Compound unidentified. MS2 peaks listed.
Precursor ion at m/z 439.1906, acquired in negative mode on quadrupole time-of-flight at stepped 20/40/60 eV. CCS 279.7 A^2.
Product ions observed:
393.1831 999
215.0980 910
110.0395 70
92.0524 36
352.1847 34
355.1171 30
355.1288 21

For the [M+HCOO]- case the neutral comes to 439.1906 - 44.9982 = 394.1924 Da.
Elemental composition C21H23FN6O (+1.7 ppm, RDBE 13), picked from 86 formulas within 10 ppm.
Annotated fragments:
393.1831 C21H22FN6O-, loss of formic acid from the adduct (CH2O2)
215.0980 C13H12FN2-, loss of C9H12N4O3
Fragment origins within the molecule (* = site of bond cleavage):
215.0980 *c1nn(-c2cccc(F)c2)c2c1CCCC2
Hence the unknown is Cc1nnc2n1CC(NC(=O)c1nn(-c3cccc(F)c3)c3c1CCCC3)CC2, corresponding to C21H23FN6O.
